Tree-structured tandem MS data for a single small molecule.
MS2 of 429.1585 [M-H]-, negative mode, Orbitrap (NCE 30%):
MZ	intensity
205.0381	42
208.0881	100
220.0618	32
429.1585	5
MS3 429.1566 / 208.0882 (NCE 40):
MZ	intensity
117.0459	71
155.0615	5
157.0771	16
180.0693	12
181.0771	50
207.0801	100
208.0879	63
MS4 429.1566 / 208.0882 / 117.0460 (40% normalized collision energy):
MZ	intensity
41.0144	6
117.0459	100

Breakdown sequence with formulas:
C24H21N4O4-, minus C11H11NO4 gives C13H10N3-, minus C6H5N gives C7H5N2-
formula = C24H22N4O4
smiles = COc1ccc(C(=O)NCC(=O)Nc2ccc(-n3cnc4ccccc43)cc2)cc1OC
